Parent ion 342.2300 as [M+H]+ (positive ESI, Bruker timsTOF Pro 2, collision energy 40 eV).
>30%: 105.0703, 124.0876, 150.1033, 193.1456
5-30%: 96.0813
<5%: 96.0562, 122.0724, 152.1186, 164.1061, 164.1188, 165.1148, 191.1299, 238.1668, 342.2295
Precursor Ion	C19H28N5O+
Fragments	193.1456 C10H17N4+, 150.1033 C8H12N3+, 124.0876 C6H10N3+, 105.0703 C8H9+, 96.0813 C6H10N+
Formula	C19H27N5O
Rdbe	9
Smiles	CCn1cnnc1C1CCCN(CC(=O)NCc2ccc(C)cc2)C1
